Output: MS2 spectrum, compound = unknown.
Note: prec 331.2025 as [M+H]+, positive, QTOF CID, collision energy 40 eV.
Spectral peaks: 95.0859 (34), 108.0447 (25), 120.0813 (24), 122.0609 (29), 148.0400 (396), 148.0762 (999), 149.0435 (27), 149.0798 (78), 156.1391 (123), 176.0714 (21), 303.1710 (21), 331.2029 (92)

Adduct [M+H]+ -> M = 331.2025 - 1.0073 = 330.1952 Da
Of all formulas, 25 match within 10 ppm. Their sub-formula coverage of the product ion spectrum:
C12H26N8OS +0.6 ppm, 69%
C19H26N2O3 +2.7 ppm, 94%
C13H27N6O2P +5.8 ppm, 71%
C12H23FN8O2 +7.3 ppm, 69%
C19H26N2O3 was retained as the molecular formula: +2.7 ppm, RDBE 8, best fragment agreement.
Fragment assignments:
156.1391 C9H18NO+, loss of C10H9NO2
148.0762 C9H10NO+, loss of C10H17NO2
148.0400 C8H6NO2+, loss of C11H21NO
95.0859 C7H11+, loss of C12H16N2O3
Bond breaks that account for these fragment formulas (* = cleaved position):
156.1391 *N1CCOCC(C2CCC2)C1
148.0762 *C1CCOC1c1ccncc1
95.0859 *CC(C*)C1CCC1
This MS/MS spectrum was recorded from O=C(C1CCOC1c1ccncc1)N1CCOCC(C2CCC2)C1, which has the formula C19H26N2O3.
